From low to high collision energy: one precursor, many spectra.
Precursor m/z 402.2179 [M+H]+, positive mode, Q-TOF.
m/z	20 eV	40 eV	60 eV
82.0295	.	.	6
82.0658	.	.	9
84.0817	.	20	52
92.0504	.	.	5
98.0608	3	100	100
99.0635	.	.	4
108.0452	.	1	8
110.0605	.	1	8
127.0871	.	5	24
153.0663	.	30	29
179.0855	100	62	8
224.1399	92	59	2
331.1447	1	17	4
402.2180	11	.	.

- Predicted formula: C17H31N5O4S
- 2D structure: C1CCN(C(=O)N2CCCC(NC(=O)N3CCCC(NS(C)(=O)=O)C3)C2)C1
